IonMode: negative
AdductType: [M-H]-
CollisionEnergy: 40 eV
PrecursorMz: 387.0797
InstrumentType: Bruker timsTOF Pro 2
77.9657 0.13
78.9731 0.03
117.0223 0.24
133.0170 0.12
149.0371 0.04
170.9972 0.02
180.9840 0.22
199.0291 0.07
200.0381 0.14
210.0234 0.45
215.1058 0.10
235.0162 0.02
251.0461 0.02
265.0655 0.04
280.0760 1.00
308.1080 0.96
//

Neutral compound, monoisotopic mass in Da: 388.0875. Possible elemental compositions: C14H20N4O5S2 (-1.4 ppm), C14H23ClF2N2O2S2 (+3.1 ppm), C17H19F2O6P (-4.5 ppm), C16H18ClFN2O6 (+8.3 ppm); 185 CHNOPSFCl formulas within 10 ppm. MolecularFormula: C14H20N4O5S2. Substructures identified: sulfone; tertiary amine; sulfonamide; benzene ring; piperazine. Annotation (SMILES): CCS(=O)(=O)c1ccc2oc(CN3CCN(S(N)(=O)=O)CC3)nc2c1.
